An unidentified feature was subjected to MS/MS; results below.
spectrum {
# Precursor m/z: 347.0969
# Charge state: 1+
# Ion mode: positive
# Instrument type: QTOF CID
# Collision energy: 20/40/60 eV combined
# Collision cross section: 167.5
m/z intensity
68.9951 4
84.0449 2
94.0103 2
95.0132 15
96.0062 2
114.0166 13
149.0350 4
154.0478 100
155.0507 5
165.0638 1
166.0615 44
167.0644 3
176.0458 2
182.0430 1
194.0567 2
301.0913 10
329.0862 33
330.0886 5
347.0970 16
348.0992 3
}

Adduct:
[M+H]+
Molecular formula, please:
C13H13F3N4O4
Connectivity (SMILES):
CC(C)(NC(=O)C(F)(F)F)C(=O)NCc1noc(-c2ccco2)n1
Molecule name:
N-{[5-(furan-2-yl)-1,2,4-oxadiazol-3-yl]methyl}-2-methyl-2-(2,2,2-trifluoroacetamido)propanamide
